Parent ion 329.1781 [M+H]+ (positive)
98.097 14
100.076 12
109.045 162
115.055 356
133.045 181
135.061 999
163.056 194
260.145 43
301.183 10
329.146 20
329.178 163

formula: C18H21FN4O
smiles: O=C(N1CCC(Cn2cncn2)CC1)C1(c2ccccc2F)CC1
instrument: Bruker timsTOF Pro 2
collision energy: stepped 20/40/60 eV
ccs: 173.3
